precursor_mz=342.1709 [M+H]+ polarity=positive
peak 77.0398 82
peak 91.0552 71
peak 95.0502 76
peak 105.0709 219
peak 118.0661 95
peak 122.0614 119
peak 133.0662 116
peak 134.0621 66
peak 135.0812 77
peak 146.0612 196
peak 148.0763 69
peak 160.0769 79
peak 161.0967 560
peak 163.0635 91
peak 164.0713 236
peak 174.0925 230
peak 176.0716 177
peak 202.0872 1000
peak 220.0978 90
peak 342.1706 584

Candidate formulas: C14H29Cl2N3O2 (-0.2 ppm), C20H23NO4 (+2.7 ppm), C15H32ClNOS2 (+6.6 ppm); 41 CHNOPSFCl formulas within 10 ppm. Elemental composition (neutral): C20H23NO4. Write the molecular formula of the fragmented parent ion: C20H24NO4+. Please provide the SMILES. CCc1cccc(OCC(O)COc2ccc3c(c2)NC(=O)CC3)c1. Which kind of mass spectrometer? Bruker timsTOF Pro 2. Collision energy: stepped 20/40/60 eV. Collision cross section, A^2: 175.4.
